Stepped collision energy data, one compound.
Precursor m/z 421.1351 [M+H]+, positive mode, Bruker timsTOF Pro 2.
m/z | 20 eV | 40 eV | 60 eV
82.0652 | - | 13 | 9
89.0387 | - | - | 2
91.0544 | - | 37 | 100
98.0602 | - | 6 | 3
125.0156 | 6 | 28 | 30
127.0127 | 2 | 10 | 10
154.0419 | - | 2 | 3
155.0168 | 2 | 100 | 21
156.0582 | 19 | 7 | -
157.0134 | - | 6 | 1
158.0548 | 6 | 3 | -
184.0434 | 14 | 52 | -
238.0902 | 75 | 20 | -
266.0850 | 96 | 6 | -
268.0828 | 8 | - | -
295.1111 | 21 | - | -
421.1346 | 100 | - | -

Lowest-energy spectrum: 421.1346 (C21H26ClN2O3S+) on top. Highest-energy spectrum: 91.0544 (C7H7+) on top.
State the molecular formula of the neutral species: C21H25ClN2O3S
Structure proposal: Cc1ccc(S(=O)(=O)N2CCC(C(=O)N(C)Cc3cccc(Cl)c3)CC2)cc1
Which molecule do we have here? N-[(3-chlorophenyl)methyl]-N-methyl-1-(4-methylbenzenesulfonyl)piperidine-4-carboxamide
